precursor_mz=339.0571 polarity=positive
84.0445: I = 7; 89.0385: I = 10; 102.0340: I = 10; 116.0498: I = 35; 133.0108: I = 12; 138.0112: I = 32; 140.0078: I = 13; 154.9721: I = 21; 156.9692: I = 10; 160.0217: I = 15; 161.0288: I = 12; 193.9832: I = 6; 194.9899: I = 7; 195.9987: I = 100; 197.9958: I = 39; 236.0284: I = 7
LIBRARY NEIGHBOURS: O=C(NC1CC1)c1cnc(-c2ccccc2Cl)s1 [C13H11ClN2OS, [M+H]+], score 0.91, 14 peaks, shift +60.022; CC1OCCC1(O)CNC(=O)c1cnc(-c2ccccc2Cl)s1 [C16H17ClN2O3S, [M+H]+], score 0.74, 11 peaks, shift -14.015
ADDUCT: [M+H]+
NEUTRAL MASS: 338.0492
FORMULA: C15H15ClN2O3S
FRAGMENTS: 195.9987 C9H7ClNS+, 193.9832 C9H5ClNS+, 160.0217 C9H6NS+, 84.0445 C4H6NO+
SMILES: COC(=O)C(C)(C)NC(=O)c1cnc(-c2ccccc2Cl)s1
INSTRUMENT: Bruker timsTOF Pro 2
COLLISION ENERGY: 60 eV
CCS: 179.9
